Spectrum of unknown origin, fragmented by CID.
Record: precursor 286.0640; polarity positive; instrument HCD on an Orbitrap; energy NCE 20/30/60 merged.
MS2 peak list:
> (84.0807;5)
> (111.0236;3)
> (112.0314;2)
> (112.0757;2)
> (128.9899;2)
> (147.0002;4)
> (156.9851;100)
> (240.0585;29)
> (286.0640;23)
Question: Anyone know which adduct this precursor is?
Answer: [M+H]+
Question: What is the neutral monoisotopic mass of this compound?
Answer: 285.0568
Question: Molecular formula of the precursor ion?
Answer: C13H14ClFNO3+
Question: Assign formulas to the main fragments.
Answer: 240.0585 C12H12ClFNO+, 156.9851 C7H3ClFO+, 84.0807 C5H10N+
Question: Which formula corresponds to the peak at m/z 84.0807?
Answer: C5H10N+
Question: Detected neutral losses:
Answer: CH2O2 (formic acid (or H2O + CO)) to 240.0585
Question: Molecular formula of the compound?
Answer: C13H13ClFNO3
Question: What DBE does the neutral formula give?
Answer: 7
Question: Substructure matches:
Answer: carboxylic acid; amide; benzene ring; pyrrolidine; aryl fluoride; aryl chloride
Question: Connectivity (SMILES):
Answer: C1N(C(=O)c2ccc(Cl)cc2F)CCC1(C)C(=O)O
